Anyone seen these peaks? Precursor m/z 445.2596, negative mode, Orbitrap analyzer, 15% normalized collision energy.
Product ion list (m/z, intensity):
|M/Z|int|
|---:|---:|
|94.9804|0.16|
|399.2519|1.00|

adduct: [M+HCOO]-
neutral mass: 400.2614
precursor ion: C26H37O6-
formula: C25H36O4
rdbe: 8
class: Steroids and steroid derivatives / Steroid acids
np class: Terpenoids > Triterpenoids
smiles: CC(C(=O)O)C1CCC2(C)C3C(=O)C=C4C(CCC(=O)C4(C)C)C3(C)CCC12C
reported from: Momordica charantia
